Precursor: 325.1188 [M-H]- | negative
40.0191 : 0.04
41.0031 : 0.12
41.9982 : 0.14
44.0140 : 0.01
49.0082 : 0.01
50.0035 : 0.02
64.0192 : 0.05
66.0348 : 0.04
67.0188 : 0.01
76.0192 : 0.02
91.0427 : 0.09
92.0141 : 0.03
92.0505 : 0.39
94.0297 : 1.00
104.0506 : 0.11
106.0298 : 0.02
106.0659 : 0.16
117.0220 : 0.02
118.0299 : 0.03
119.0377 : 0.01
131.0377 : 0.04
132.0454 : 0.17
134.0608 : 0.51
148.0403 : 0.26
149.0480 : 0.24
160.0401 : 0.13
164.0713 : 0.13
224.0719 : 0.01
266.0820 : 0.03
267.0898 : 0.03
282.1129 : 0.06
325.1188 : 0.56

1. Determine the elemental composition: C18H18N2O4
2. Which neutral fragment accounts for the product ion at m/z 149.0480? C10H10NO2
3. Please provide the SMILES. COc1cc(=O)n2c(c1C(=O)Nc1ccc(C(C)=O)cc1)CCC2
4. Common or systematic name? N-(4-acetylphenyl)-7-methoxy-5-oxo-1,2,3,5-tetrahydroindolizine-8-carboxamide
5. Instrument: Orbitrap ID-X, MSn scans merged into one pseudo-MS2
6. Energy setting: stepped or merged NCE 20/30/40/45/60
